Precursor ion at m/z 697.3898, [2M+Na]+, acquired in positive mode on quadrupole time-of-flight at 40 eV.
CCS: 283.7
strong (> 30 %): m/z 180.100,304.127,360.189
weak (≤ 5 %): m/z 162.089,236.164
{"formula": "C17H27N3O4", "smiles": "C(C)(C)(C)OC(=O)CCC1CCCCN1C(=O)Nc1cc(C)on1"}
